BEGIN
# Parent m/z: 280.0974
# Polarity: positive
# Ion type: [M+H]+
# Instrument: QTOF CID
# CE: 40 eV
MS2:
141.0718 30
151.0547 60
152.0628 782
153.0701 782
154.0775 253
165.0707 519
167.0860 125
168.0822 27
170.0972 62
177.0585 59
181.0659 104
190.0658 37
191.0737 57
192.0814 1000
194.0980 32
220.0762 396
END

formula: C17H13NO3
smiles: c1(C(=O)O)c(-c2ccc(-c3ccccc3)cc2)noc1C
